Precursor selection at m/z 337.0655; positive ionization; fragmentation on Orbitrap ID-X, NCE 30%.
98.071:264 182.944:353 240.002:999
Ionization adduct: [M+H]+. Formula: C14H17BrN4O. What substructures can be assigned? amide, benzene ring, aryl bromide. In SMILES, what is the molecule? Cc1nc(C)n(C(C)CNC(=O)c2cccc(Br)c2)n1.
